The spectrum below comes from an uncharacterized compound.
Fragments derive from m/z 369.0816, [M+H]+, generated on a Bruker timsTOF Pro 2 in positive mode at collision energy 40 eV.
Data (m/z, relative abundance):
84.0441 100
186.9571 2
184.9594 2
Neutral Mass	368.0736
Formula	C16H21BrN2O3
Rdbe	7
Groups	amide, lactam, benzene ring, aryl bromide
Smiles	c1cc(Br)ccc1OCC(=O)NC1CC(=O)N(C(C)(C)C)C1
